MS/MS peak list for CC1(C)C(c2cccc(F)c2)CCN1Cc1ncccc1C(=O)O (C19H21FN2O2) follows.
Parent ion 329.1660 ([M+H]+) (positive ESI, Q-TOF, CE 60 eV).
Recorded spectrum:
109.046:100 C7H6F+
135.061:44 C9H8F+
92.050:41
136.040:41 C7H6NO2+
108.045:36
80.050:33 C5H6N+
120.045:32
147.057:29
124.040:23 C6H6NO2+
115.055:23
133.045:14 C9H6F+
78.034:10 C5H4N+
